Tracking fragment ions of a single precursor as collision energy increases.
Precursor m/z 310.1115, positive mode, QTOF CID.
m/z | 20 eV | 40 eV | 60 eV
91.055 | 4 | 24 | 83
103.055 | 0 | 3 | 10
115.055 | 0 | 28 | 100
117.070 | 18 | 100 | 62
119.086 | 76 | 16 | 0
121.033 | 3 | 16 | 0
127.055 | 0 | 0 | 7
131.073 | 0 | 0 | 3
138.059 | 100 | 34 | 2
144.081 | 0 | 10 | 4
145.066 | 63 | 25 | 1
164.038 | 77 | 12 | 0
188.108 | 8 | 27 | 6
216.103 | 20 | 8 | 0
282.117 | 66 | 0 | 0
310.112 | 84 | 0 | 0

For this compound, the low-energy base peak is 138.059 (C4H12NO2S+) and the high-energy base peak is 115.055 (C9H7+).
1. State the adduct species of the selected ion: [M+H]+
2. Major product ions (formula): 282.117 C14H20NO3S+; 216.103 C13H14NO2+; 188.108 C12H14NO+; 164.038 C5H10NO3S+; 145.066 C10H9O+; 138.059 C4H12NO2S+; 121.033 C4H9O2S+; 119.086 C9H11+
3. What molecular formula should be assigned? C15H19NO4S
4. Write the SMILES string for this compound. CCS(=O)(=O)CCN1C(=O)CC(C)(c2ccccc2)C1=O
